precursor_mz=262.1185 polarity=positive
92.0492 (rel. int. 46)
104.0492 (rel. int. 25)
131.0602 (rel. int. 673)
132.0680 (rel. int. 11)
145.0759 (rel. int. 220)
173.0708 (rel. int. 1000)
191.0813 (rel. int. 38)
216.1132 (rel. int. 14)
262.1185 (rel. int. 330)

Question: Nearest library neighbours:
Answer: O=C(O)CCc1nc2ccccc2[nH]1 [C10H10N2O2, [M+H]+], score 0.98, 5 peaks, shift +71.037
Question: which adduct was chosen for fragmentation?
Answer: [M+H]+
Question: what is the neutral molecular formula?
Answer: C13H15N3O3
Question: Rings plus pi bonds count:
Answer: 8
Question: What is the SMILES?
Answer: c1cccc2[nH]c(CCC(=O)NC(C)C(=O)O)nc12
Question: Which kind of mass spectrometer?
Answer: Orbitrap ID-X
Question: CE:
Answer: merged NCE 20/30/60
